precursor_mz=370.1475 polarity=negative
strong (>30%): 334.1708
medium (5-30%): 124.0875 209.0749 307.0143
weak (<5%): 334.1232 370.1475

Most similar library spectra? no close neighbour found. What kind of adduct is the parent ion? [M+Cl]-. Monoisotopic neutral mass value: 335.1780. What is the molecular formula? C16H25N5OS. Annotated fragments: 334.1708 C16H24N5OS-, 209.0749 C10H13N2OS-, 124.0875 C6H10N3-. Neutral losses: ClH (hydrogen chloride) to 334.1708. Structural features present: urea, pyrazole, thiazole. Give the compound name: 1-[1-(4-tert-butyl-1,3-thiazol-2-yl)ethyl]-3-(3-ethyl-1-methyl-1H-pyrazol-5-yl)urea. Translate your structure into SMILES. CCc1cc(NC(=O)NC(C)c2nc(C(C)(C)C)cs2)n(C)n1. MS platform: Orbitrap ID-X. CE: NCE 20%.
